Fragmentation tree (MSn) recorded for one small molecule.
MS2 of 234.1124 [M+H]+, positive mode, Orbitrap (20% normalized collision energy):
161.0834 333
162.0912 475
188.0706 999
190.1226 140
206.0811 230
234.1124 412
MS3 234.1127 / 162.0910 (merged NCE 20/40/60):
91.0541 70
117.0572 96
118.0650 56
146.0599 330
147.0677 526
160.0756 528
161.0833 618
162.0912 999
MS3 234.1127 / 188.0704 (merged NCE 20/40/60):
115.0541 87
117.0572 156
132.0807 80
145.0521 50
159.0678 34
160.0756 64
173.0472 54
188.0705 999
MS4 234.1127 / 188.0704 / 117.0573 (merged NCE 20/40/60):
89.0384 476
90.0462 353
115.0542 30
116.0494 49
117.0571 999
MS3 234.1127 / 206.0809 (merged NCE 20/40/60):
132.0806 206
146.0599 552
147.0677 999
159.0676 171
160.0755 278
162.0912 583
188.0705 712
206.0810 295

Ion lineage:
C13H16NO3+, minus C3H4O2 gives C10H12NO+
C13H16NO3+, minus C2H6O gives C11H10NO2+, minus C3H3O2 gives C8H7N+
C13H16NO3+, minus C2H4 gives C11H12NO3+
Formula:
C13H15NO3
What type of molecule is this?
Indoles and derivatives / Indolecarboxylic acids and derivatives
Proper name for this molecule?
Mecarbinate
Elucidated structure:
CCOC(=O)c1c(C)n(C)c2ccc(O)cc12
